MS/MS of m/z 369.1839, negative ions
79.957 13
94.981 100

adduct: [M+Cl]-
formula: C20H30O4
instrument: Orbitrap ID-X
collision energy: 60% (normalized)
